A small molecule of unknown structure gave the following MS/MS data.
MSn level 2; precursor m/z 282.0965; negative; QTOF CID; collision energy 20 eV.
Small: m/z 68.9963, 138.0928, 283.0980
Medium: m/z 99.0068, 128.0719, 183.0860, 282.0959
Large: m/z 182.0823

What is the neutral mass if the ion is [M-H]-? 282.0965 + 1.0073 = 283.1038 Da.
Mass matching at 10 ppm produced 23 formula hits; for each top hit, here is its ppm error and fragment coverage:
C11H16F3NO4 +2.2 ppm, 99%
C9H13N7O4 +3.1 ppm, 99%
C13H17NO6 -6.4 ppm, 99%
Equal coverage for C11H16F3NO4 and C9H13N7O4 in the MS/MS; the formula we report is C11H16F3NO4 (+2.2 ppm, RDBE 3).
Assign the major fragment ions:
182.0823 C9H12NO3-, loss of C2H3F3O
138.0928 C8H12NO-, loss of C3H3F3O3
128.0719 C6H10NO2-, loss of C5H5F3O2
99.0068 C2H2F3O-, loss of C9H13NO3
Fragment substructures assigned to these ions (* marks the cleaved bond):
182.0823 *CCC(=O)N1CCC(C(=O)O)CC1
138.0928 *CCC(=O)N1CCC(*)CC1
128.0719 *N1CCC(C(=O)O)CC1
99.0068 *OCC(F)(F)F
In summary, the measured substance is O=C(O)C1CCN(C(=O)CCOCC(F)(F)F)CC1, of composition C11H16F3NO4.
